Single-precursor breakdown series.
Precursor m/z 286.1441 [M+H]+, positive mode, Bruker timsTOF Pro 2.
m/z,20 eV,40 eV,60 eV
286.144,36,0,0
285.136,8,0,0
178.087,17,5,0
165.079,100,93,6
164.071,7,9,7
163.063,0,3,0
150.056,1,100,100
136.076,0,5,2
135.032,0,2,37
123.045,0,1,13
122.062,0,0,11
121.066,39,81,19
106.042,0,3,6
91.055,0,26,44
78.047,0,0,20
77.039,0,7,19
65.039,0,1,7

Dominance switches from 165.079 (C9H11NO2+) to 150.056 (C8H8NO2+) across the collision energy range.
{"fragments": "178.087 C10H12NO2+, 165.079 C9H11NO2+, 150.056 C8H8NO2+, 135.032 C7H5NO2+, 123.045 C7H7O2+, 122.062 C7H8NO+, 121.066 C8H9O+, 91.055 C7H7+", "formula": "C17H19NO3", "smiles": "COc1cccc(CN2CCOc3ccc(OC)cc32)c1"}
